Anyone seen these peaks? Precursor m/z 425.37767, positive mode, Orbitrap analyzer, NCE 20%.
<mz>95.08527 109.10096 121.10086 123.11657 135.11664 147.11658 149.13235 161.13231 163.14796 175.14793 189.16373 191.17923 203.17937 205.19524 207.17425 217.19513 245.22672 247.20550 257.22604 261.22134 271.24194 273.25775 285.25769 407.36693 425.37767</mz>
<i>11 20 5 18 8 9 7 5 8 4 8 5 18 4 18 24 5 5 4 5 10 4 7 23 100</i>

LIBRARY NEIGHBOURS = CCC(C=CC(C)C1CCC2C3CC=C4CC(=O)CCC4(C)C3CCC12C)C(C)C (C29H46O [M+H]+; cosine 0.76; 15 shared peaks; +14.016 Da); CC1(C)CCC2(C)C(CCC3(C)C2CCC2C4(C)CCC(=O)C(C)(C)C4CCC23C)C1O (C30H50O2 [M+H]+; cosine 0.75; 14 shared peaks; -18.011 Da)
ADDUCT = [M+H-2H2O]+
FORMULA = C30H52O3
CLASS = Triterpenoids
GROUPS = alcohol; steroid-type tetracycle; prenyl
SMILES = CC(C)=CCCC(C)(O)C1CCC2(C)C1C(O)CC1C3(C)CCC(O)C(C)(C)C3CCC12C
NAME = Protopanaxadiol
MAIN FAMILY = Betulaceae
